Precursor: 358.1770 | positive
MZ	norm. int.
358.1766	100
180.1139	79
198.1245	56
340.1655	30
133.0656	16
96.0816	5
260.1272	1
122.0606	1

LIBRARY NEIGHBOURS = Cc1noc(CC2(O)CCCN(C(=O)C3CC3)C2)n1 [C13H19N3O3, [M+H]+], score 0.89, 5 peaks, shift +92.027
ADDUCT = [M+H]+
CANDIDATE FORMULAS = C12H29ClN5O3P (+0.2 ppm), C19H23N3O4 (+2.4 ppm), C15H25FN5O2P (-9.1 ppm), C17H22F3N3O2 (+9.3 ppm); 53 CHNOPSFCl formulas within 10 ppm
FORMULA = C19H23N3O4
FRAGMENTS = 340.1655 C19H22N3O3+; 198.1245 C9H16N3O2+; 180.1139 C9H14N3O+; 133.0656 C9H9O+; 96.0816 C6H10N+
GROUPS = amide; alcohol; benzene ring; piperidine
SMILES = Cc1noc(CC2(O)CCCN(C(=O)Cc3ccc4c(c3)CCO4)C2)n1
INSTRUMENT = Bruker timsTOF Pro 2
COLLISION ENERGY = 20 eV
CCS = 182.0
